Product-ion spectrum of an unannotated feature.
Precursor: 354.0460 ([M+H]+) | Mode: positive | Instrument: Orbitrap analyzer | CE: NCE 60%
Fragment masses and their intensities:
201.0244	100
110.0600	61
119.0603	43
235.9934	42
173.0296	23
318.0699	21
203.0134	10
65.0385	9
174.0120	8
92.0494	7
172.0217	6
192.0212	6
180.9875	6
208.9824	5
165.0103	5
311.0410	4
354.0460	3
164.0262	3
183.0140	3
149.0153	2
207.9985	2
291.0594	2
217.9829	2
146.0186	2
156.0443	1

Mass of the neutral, [M+H]+ basis: 354.0460 - 1.0073 = 353.0387 Da
Against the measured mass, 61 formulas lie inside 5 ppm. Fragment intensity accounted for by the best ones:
C10H8ClN9O4 -0.2 ppm, 97%
C8H10ClF2N9OS +0.5 ppm, 99%
C18H12ClN3OS -0.7 ppm, 100%
Product-ion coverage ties C18H12ClN3OS with C8H10ClF2N9OS; formula assigned as C18H12ClN3OS (-0.7 ppm, RDBE 14).
Sub-formulas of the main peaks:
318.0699 C18H12N3OS+, loss of hydrogen chloride (ClH)
92.0494 C6H6N+, loss of C12H7ClN2OS
Substructures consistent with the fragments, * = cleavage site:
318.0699 *c1ccccc1-c1csc2nc(-c3cc(C)ccn3)[nH]c(=O)c12
92.0494 *c1cc(C)ccn1
The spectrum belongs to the C18H12ClN3OS compound c1(-c2cc(C)ccn2)nc2scc(-c3ccccc3Cl)c2c(=O)[nH]1.
